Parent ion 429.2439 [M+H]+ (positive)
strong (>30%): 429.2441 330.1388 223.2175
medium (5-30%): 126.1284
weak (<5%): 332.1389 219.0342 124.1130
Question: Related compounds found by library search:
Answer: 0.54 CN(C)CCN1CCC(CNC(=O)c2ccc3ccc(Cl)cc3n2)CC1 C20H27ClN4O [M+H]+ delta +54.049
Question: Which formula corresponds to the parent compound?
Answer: C22H32N6OS
Question: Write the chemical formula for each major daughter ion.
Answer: 330.1388 C16H20N5OS+; 223.2175 C14H27N2+; 219.0342 C9H7N4OS+; 126.1284 C8H16N+
Question: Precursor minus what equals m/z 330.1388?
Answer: C6H13N
Question: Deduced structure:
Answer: CCN(CCC1CCN(Cc2nnc3n(C)c(=O)c4sccc4n23)CC1)CC1CC1
Question: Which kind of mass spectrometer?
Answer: Bruker timsTOF Pro 2
Question: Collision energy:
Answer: 20 eV
Question: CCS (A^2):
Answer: 202.4
